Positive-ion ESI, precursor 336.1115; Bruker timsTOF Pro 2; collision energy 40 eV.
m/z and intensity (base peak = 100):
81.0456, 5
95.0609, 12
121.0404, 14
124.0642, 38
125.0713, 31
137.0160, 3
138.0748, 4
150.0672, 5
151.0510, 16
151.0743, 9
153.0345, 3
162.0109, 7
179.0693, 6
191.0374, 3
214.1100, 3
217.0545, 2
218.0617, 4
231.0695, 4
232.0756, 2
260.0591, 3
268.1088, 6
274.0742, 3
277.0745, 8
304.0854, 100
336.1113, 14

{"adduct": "[M+H]+", "formula": "C16H18ClN3O3", "smiles": "COC(CNC(=O)c1cnc2n1CCOC2)c1ccccc1Cl"}
